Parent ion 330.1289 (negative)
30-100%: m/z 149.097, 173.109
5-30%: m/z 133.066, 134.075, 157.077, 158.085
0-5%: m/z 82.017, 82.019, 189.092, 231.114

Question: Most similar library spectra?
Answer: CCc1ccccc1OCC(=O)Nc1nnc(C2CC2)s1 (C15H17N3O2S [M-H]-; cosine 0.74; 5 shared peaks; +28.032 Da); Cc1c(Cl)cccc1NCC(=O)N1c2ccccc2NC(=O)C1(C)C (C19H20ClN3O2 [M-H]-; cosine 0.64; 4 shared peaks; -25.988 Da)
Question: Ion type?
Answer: [M-H]-
Question: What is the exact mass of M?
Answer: 331.1354
Question: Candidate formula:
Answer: C17H21N3O2S
Question: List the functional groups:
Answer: amide, benzene ring
Question: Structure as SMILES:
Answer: Cc1ccc(C(C)C)c(OCC(=O)Nc2nnc(C3CC3)s2)c1
Question: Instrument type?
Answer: Bruker timsTOF Pro 2
Question: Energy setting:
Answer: 60 eV
Question: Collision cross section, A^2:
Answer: 190.9
